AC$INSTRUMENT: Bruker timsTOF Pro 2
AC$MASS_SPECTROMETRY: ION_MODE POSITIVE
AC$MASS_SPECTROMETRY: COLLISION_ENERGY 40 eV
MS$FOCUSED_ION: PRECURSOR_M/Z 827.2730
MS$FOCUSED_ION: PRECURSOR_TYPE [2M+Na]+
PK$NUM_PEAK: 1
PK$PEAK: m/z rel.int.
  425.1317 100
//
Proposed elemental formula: C19H17F3N6O
